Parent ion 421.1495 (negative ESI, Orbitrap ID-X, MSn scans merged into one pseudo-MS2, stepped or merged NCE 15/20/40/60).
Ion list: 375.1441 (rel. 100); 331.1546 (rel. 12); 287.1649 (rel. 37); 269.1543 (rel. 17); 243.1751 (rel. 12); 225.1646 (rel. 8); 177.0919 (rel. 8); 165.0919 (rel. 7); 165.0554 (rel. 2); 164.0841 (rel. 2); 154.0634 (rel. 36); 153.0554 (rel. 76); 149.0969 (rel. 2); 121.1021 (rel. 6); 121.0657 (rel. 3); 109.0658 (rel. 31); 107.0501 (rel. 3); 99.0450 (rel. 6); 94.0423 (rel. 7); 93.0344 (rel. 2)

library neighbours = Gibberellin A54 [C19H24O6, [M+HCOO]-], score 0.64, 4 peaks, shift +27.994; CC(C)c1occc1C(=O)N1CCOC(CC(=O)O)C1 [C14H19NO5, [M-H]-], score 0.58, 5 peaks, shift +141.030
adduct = [M+HCOO]-
candidate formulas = C12H27F2N4O3PS (+0.9 ppm), C21H25FO3S (+1.2 ppm), C20H24O7 (-2.4 ppm), C21H28O2S2 (-4.7 ppm), C14H30Cl2N2O5 (-5.0 ppm); 55 CHNOPSFCl formulas within 5 ppm
formula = C20H24O7
class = Prenol lipids
smiles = CC(=CC=CC1(C)OC(=O)C23CC=C(C(=O)O)CCC2(O)C1CC3)C(=O)O
name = Demethoxydeacetoxypseudolaric acid b
